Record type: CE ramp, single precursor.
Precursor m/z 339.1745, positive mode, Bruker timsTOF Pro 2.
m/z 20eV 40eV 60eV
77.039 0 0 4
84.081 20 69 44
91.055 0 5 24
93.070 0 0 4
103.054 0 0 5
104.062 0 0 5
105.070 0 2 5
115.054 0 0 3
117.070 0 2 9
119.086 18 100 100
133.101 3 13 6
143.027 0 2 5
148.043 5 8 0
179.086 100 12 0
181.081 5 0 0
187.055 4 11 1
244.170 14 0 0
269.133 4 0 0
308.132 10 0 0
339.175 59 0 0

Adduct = [M+H]+
Fragments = 308.132 C16H22NO3S+; 244.170 C16H22NO+; 133.101 C10H13+; 119.086 C9H11+; 91.055 C7H7+; 84.081 C5H10N+
Formula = C17H26N2O3S
Smiles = CNS(=O)(=O)C1CCCN(C(=O)CCc2ccc(C)cc2C)C1
